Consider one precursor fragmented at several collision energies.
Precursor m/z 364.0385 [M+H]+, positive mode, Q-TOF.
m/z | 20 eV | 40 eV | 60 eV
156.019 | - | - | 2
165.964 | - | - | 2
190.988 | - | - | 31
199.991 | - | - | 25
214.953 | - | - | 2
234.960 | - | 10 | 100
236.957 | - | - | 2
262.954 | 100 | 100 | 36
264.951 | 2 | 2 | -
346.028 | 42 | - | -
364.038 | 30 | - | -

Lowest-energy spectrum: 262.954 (C10H3ClF3OS+) on top. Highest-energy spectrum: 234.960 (C9H3ClF3S+) on top.
Question: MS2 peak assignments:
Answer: 346.028 C15H12ClF3NOS+, 262.954 C10H3ClF3OS+, 234.960 C9H3ClF3S+
Question: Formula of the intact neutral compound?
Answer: C15H13ClF3NO2S
Question: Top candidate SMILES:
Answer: CC1(O)CCN(C(=O)c2sc3cc(C(F)(F)F)ccc3c2Cl)C1
